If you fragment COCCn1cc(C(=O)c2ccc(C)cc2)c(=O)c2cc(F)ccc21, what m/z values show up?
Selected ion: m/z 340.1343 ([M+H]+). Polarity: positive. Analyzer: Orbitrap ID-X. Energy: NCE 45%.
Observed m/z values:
59.049:63% <C3H7O+>
190.030:4% <C10H5FNO2+>
208.041:7%
248.072:29% <C13H11FNO3+>
266.083:100%
